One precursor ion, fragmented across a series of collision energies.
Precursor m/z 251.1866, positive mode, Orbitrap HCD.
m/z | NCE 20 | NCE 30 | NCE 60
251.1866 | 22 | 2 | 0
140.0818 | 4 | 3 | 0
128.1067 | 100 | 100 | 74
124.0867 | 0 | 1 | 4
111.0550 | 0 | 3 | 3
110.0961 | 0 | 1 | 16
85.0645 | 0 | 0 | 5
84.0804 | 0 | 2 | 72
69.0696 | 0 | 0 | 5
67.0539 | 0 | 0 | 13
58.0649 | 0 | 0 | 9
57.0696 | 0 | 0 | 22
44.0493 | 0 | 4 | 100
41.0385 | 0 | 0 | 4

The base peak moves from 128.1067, C7H14NO+, at the lowest energy to 44.0493, C2H6N+, at the highest.
adduct	[M+H]+
formula	C13H22N4O
smiles	CC1CN(Cc2nnc(C3CC3)n2C)CCC1O
